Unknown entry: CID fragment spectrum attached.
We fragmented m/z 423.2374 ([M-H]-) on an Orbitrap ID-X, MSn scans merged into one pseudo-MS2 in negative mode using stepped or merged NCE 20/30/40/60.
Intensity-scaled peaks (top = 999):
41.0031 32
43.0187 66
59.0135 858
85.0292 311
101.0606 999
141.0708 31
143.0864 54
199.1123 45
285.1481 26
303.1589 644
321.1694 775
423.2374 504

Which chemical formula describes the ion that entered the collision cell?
C23H35O7-
Which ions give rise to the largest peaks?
321.1694 C18H25O5-; 101.0606 C5H9O2-; 59.0135 C2H3O2-
Which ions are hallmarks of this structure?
59.0135 = acetate or sugar cross-ring ion
What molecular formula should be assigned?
C23H36O7
What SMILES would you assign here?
CCC(C)C(=O)OC1CC(O)C=C2C=CC(C)C(CCC(O)CC(O)CC(=O)O)C21
Identify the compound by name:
pravastatin
